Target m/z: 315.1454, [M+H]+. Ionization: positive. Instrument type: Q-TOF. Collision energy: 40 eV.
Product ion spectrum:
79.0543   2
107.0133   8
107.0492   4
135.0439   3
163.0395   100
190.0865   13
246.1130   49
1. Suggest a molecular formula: C16H18N4O3
2. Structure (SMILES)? C(C1CCCN1C(=O)c1cccc2c1OCCO2)n1ccnn1
